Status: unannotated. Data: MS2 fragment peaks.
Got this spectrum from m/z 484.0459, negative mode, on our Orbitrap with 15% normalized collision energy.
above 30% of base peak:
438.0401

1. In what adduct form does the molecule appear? [M+HCOO]-
2. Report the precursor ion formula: C19H16F2N3O6S2-
3. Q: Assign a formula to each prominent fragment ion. 438.0401 C18H14F2N3O4S2-
4. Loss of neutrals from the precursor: CH2O2 (formic acid from the adduct) to 438.0401
5. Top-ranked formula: C18H15F2N3O4S2
6. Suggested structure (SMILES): CC1CC(NC(=O)c2ccc(-c3noc(C(F)F)n3)cc2)c2ccsc2S1(=O)=O
